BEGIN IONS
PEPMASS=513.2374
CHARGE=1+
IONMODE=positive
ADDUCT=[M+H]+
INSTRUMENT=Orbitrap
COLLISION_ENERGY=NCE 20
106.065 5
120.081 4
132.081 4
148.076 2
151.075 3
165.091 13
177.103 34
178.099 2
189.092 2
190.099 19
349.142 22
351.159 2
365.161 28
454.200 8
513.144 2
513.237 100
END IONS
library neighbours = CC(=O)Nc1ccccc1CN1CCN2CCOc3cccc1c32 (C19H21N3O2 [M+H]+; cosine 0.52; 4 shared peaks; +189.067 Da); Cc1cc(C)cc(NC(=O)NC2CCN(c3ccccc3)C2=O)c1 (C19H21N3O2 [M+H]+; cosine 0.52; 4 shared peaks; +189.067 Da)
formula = C29H31F3N2O3
name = Almorexant
smiles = c1c(OC)c(OC)cc2c1C(CCc1ccc(C(F)(F)F)cc1)N(C(C(=O)NC)c1ccccc1)CC2
